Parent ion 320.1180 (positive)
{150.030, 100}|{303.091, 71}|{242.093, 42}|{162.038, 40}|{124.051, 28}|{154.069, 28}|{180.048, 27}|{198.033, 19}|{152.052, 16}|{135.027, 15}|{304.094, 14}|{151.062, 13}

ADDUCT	[M+H]+
CANDIDATE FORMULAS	C14H17N5O2S (+1.3 ppm), C12H19FN3O4P (+3.1 ppm), C15H18N3O3P (+6.7 ppm), C7H17F3N7O2P (-8.2 ppm); 52 CHNOPSFCl formulas within 10 ppm
FORMULA	C14H17N5O2S
GROUPS	amide, pyrazole, thiazole
SMILES	Cn1cc(C(N)=O)c(NC(=O)c2scnc2C2CCCC2)n1
NAME	N-(4-carbamoyl-1-methyl-1H-pyrazol-3-yl)-4-cyclopentyl-1,3-thiazole-5-carboxamide
INSTRUMENT	Bruker timsTOF Pro 2
COLLISION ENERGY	40 eV
CCS	174.9
